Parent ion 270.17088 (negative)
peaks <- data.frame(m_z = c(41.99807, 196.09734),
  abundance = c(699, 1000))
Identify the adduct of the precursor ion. [M-H]-. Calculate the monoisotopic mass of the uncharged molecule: 271.1784. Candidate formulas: C14H25NO4 (-0.7 ppm), C15H26FNS (+4.3 ppm), C7H22FN7O3 (+4.9 ppm). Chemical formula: C14H25NO4. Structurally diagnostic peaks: 41.99807 = cyanate. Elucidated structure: CC(C)(C)OC(=O)NC(CC(=O)O)C1CCCCC1. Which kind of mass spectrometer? Orbitrap ID-X. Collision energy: stepped or merged NCE 15/20/60.
